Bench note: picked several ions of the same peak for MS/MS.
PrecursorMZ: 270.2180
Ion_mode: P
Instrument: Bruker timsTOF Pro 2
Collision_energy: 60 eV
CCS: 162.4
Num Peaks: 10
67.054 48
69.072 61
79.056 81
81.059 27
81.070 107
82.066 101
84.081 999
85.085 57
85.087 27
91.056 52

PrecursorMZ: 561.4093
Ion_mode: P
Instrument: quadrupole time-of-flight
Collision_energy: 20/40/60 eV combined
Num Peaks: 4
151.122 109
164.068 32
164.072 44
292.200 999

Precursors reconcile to 269.2107 from 270.2180 as [M+H]+; 269.2100 from 561.4093 as [2M+Na]+.
Formula	C14H27N3O2
Fragments	from the [M+H]+ precursor, 84.081 C5H10N+; 82.066 C5H8N+; 81.070 C6H9+; 79.056 C6H7+; 69.072 C5H9+
Smiles	C1C(CN(C)C)CCN1C(=O)NC(C)C1CCOC1
Name	3-[(dimethylamino)methyl]-N-[1-(oxolan-3-yl)ethyl]pyrrolidine-1-carboxamide
